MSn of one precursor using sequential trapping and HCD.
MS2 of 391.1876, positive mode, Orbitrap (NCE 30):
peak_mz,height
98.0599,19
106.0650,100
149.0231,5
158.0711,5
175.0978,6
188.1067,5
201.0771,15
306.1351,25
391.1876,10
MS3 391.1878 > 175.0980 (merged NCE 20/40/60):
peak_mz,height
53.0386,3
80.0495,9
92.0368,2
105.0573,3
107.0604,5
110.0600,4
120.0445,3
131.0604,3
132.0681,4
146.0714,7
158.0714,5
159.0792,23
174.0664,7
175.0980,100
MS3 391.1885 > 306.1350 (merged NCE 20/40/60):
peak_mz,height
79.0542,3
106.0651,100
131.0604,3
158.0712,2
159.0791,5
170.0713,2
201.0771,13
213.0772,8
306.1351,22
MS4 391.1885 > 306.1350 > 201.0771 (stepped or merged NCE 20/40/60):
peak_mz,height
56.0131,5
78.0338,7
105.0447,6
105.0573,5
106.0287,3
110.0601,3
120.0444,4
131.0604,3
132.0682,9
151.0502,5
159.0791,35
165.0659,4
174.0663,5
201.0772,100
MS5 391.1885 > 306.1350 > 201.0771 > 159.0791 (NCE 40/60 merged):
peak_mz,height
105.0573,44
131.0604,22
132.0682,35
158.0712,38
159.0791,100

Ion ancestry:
C21H23N6O2+ -(C12H12N2O2)-> C9H11N4+
C21H23N6O2+ -(C4H7NO)-> C17H16N5O+ -(C7H7N)-> C10H9N4O+ -(CNO)-> C9H9N3+
adduct	[M+H]+
formula	C21H22N6O2
smiles	O=C(NCc1ccc(-n2ccnc2)nc1)Nc1ccc(CN2CCCC2=O)cc1
